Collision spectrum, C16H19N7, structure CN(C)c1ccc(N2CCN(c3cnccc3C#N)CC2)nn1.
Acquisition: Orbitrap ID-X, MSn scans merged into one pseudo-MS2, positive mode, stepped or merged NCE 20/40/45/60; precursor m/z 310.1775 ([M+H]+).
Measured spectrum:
strong (>30%): 165.113 [C8H13N4+] 310.178 [C16H20N7+]
medium (5-30%): 122.071 [C6H8N3+] 124.087 [C6H10N3+] 137.082 [C6H9N4+] 146.071 [C8H8N3+]
weak (<5%): 44.049 [C2H6N+] 79.029 [C4H3N2+] 120.055 [C6H6N3+] 149.082 [C7H9N4+] 163.098 [C8H11N4+]
